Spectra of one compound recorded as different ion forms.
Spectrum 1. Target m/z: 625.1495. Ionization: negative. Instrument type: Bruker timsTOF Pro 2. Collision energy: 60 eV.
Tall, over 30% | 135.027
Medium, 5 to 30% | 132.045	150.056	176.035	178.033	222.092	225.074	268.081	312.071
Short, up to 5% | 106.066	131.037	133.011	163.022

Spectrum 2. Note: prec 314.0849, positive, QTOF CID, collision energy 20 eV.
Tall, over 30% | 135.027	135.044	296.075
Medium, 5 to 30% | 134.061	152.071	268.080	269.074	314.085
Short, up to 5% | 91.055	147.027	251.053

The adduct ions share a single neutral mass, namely 313.0784 from 625.1495 as [2M-H]-; 313.0776 from 314.0849 as [M+H]+.
Formula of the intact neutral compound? C17H15NO3S
Q: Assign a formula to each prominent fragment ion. from the [M+H]+ precursor, 296.075 C17H14NO2S+, 268.080 C16H14NOS+, 152.071 C8H10NO2+, 135.044 C8H7O2+, 135.027 C8H7S+
Compound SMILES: O=C(O)c1cccc(CNC(=O)C2CSc3ccccc32)c1
